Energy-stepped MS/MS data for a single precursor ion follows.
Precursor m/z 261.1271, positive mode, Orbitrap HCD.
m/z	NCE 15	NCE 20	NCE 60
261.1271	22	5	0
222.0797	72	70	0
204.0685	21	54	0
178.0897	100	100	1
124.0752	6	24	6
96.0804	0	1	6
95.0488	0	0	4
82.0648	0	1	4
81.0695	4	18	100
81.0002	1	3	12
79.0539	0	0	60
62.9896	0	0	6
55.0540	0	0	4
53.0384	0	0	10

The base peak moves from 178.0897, C7H16NO2S+, at the lowest energy to 81.0695, C6H9+, at the highest.
ADDUCT	[M+H]+
FRAGMENTS	204.0685 C8H14NO3S+, 178.0897 C7H16NO2S+, 124.0752 C7H10NO+, 81.0695 C6H9+, 81.0002 CH5O2S+, 79.0539 C6H7+
FORMULA	C11H20N2O3S
SMILES	CS(=O)(=O)CC1CCCN(C(=O)NC2CC2)C1
